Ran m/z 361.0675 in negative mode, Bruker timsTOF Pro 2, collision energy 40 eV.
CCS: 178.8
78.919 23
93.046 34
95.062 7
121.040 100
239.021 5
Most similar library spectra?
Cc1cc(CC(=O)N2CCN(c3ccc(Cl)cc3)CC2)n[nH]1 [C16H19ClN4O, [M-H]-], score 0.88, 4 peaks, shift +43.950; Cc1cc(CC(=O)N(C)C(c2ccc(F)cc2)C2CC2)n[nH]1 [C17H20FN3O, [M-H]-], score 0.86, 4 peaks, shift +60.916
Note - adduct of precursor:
[M-H]-
From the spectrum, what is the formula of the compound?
C16H19BrN4O
Diagnostic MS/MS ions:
78.919 = bromide
Number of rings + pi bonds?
9
What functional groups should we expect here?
amide, aniline nitrogen, benzene ring, piperazine, pyrazole, aryl bromide
Resolved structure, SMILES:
Cc1cc(CC(=O)N2CCN(c3cccc(Br)c3)CC2)n[nH]1
